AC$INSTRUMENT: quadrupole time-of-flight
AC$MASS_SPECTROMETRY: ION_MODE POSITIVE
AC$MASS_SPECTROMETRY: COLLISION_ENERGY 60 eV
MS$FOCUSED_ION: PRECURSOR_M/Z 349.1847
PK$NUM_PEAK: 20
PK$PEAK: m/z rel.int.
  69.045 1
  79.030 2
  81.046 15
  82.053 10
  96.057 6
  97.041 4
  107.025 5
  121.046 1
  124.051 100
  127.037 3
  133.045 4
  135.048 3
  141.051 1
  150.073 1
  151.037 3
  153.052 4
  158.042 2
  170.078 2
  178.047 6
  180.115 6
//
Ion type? [M+H]+. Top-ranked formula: C18H22F2N4O. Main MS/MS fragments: 178.047 C10H6F2N+; 124.051 C5H6N3O+; 82.053 C4H6N2+. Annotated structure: c1(F)ccc(F)c2c1CCN(C(=O)Nc1cnn(CCCC)c1C)C2.
